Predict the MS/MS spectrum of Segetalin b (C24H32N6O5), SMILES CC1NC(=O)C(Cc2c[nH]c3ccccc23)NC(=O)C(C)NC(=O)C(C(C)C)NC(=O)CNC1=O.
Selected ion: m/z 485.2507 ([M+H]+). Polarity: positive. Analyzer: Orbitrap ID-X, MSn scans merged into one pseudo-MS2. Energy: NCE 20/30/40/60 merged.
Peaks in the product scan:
72.081 (100, C4H10N+), 159.092 (52, C10H11N2+), 228.134 (48), 299.171 (45), 258.124 (34), 457.256 (30, C23H33N6O4+), 130.065 (26, C9H8N+), 117.057 (26, C8H7N+), 132.081 (23, C9H10N+), 99.055 (22), 171.092 (21), 230.129 (20), 386.182 (20), 270.124 (17), 44.049 (17), 144.081 (17)
